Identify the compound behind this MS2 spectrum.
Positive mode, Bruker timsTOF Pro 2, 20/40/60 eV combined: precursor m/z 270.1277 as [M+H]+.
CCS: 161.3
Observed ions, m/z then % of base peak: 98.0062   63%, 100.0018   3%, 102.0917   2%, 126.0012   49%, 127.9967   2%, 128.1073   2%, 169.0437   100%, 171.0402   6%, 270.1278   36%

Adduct [M+H]+ -> M = 270.1277 - 1.0073 = 269.1204 Da
Accurate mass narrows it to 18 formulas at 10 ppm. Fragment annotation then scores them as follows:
C12H19N3O2S +2.3 ppm, 95%
C7H14F3N7O -2.9 ppm, 2%
C7H20ClN7S +5.5 ppm, 44%
C8H19N3O7 -7.0 ppm, 2%
Of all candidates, C12H19N3O2S explains the product ions best (+2.3 ppm, RDBE 5).
Candidate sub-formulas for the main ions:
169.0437 C7H9N2OS+, loss of C5H11NO
126.0012 C5H4NOS+, loss of C7H16N2O
98.0062 C4H4NS+, loss of C8H16N2O2
Fragmentation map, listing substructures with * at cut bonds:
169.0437 *CCNC(=O)c1cnc(C)s1
126.0012 *C(=O)c1cnc(C)s1
98.0062 *c1cnc(C)s1
Structure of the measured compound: 2-methyl-N-[2-(3-methylmorpholin-4-yl)ethyl]-1,3-thiazole-5-carboxamide, C12H19N3O2S, Cc1ncc(C(=O)NCCN2CCOCC2C)s1.
